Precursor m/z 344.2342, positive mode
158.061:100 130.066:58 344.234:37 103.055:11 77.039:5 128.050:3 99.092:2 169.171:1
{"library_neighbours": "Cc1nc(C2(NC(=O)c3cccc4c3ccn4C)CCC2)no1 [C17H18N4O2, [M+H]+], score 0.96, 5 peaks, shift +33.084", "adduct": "[M+H]+", "formula": "C20H29N3O2", "rdbe": "8", "groups": "amide; alcohol; tertiary amine; benzene ring; indole; piperazine", "smiles": "Cn1ccc2c(C(=O)N3CCN(CC(O)C(C)(C)C)CC3)cccc21", "instrument": "Bruker timsTOF Pro 2", "collision_energy": "20/40/60 eV combined", "ccs": "193.4"}
